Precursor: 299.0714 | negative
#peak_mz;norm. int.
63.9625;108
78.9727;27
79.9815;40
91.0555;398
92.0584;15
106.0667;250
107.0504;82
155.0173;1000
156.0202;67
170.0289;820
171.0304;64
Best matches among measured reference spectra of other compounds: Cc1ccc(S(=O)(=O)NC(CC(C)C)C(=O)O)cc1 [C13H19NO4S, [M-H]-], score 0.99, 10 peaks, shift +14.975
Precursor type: [M-H]-
Calculate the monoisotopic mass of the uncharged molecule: 300.0780
Formula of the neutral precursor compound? C12H16N2O5S
Anyone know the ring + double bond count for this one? 6
Substructure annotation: carboxylic acid; amide; sulfonamide; benzene ring
Compound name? 4-carbamoyl-2-(4-methylbenzenesulfonamido)butanoic acid
What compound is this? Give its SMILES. Cc1ccc(S(=O)(=O)NC(CCC(N)=O)C(=O)O)cc1
Instrument: Bruker timsTOF Pro 2
Energy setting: 40 eV
CCS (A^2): 166.5
